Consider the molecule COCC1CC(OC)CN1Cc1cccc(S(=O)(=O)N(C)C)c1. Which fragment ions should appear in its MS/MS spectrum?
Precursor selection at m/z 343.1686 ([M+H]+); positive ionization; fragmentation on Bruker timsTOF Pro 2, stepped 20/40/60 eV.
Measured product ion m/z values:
91.055:389[C7H7+] 155.017:158[C7H7O2S+] 198.059:77[C9H12NO2S+] 279.117:33[C14H19N2O2S+] 311.143:295[C15H23N2O3S+] 343.170:999[C16H27N2O4S+]
CCS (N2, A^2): 179.6
